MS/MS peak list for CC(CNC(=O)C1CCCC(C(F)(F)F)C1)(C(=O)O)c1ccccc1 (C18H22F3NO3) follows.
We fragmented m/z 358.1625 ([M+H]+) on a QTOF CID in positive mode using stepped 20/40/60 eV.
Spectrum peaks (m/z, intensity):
- 91.0544[10%] (C7H7+)
- 109.0451[11%] (C7H6F+)
- 111.0608[28%] (C7H8F+)
- 115.0544[9%] (C9H7+)
- 117.0703[22%] (C9H9+)
- 131.0673[51%] (C7H9F2+)
- 134.0970[100%] (C9H12N+)
- 151.0736[24%] (C7H10F3+)
- 312.1576[91%] (C17H21F3NO+)
- 340.1525[28%] (C18H21F3NO2+)
CCS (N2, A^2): 176.8
